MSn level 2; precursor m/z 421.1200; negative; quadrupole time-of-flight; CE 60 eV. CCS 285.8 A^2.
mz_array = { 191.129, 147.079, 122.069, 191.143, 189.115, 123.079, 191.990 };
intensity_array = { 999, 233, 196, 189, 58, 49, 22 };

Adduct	[M+Cl]-
Candidate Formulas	C20H22F4O3 (+0.2 ppm), C20H23ClN4O2 (-0.9 ppm), C16H29Cl2FN2O3 (-8.6 ppm); 114 CHNOPSFCl formulas within 10 ppm
Formula	C20H23ClN4O2
Smiles	O=C(Cc1cc(Cl)cc2c1OCC2)N1CCCC(c2n[nH]c(C3CC3)n2)C1
